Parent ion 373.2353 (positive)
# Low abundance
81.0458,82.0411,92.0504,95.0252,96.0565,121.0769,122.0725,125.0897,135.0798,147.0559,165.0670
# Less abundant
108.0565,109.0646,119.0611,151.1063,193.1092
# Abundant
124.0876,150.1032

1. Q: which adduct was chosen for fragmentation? [M+H]+
2. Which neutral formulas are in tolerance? C19H28N6O2 (+1.7 ppm), C19H36N2OS2 (+3.0 ppm), C18H33ClN4O2 (-3.2 ppm), C21H34F2OS (-4.9 ppm), C19H33FN2O2S (+9.0 ppm); 42 CHNOPSFCl formulas within 10 ppm
3. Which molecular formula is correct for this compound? C19H28N6O2
4. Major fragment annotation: 193.1092 C9H13N4O+, 150.1032 C8H12N3+, 124.0876 C6H10N3+, 122.0725 C6H8N3+, 121.0769 C7H9N2+, 119.0611 C7H7N2+, 108.0565 C5H6N3+
5. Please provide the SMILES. c12nnc(C(C)NC(=O)C3CCOC3c3ccnn3C(C)C)n1CCCC2
6. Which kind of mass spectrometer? Bruker timsTOF Pro 2
7. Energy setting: 60 eV
8. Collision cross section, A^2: 188.2
